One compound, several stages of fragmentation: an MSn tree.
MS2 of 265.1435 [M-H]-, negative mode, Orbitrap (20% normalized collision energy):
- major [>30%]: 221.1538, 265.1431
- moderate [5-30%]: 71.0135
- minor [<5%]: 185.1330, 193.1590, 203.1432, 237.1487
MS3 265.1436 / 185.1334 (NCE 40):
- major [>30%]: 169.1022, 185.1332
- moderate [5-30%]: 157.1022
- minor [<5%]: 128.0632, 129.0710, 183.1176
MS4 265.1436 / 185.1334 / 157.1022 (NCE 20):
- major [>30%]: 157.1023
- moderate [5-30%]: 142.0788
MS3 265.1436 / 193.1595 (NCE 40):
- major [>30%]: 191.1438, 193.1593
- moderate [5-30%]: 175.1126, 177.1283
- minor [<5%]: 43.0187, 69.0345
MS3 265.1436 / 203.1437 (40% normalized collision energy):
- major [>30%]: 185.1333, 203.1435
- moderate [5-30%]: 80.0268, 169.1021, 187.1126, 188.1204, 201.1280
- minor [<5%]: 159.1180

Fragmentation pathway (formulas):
C15H21O4-, minus CH4O4 gives C14H17-, minus C2H4 gives C12H13-
C15H21O4-, minus C2O3 gives C13H21O-
C15H21O4-, minus CH2O3 gives C14H19O-
Which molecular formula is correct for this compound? C15H22O4. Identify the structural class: Organoheterocyclic compounds / Naphthofurans. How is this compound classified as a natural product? Terpenoids > Sesquiterpenoids > Drimane sesquiterpenoids. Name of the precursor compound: 1,9b-dihydroxy-6,6,9a-trimethyl-1,5,5a,7,8,9-hexahydrobenzo[e][2]benzofuran-3-one. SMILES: CC1(C)CCCC2(C)C1CC=C1C(=O)OC(O)C12O.
